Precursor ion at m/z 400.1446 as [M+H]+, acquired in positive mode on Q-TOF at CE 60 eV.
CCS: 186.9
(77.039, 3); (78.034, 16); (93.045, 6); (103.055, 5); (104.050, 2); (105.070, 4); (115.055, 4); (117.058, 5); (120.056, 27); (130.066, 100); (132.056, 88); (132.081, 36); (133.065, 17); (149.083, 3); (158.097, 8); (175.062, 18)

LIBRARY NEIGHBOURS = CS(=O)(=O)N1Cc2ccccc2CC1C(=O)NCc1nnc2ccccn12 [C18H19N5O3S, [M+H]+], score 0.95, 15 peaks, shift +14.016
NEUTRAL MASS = 399.1365
FORMULA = C19H21N5O3S
SMILES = n12ccccc1nnc2CNC(=O)C1Cc2ccccc2CN1S(=O)(=O)CC
NAME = 2-(ethanesulfonyl)-N-({[1,2,4]triazolo[4,3-a]pyridin-3-yl}methyl)-1,2,3,4-tetrahydroisoquinoline-3-carboxamide
